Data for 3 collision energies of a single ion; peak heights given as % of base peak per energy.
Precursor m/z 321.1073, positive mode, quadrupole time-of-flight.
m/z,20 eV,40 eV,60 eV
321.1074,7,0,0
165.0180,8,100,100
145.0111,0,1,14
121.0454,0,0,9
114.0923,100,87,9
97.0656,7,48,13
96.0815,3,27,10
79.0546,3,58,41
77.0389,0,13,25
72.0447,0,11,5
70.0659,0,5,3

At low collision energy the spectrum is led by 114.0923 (C6H12NO+); at high energy, 165.0180 (C9H6FS+) takes over.
ADDUCT	[M+H]+
FRAGMENTS	165.0180 C9H6FS+, 145.0111 C9H5S+, 114.0923 C6H12NO+, 97.0656 C6H9O+, 96.0815 C6H10N+, 79.0546 C6H7+, 77.0389 C6H5+, 72.0447 C3H6NO+
FORMULA	C16H17FN2O2S
SMILES	O=C(NCc1cc2cc(F)ccc2s1)NC1CC2CCC1O2
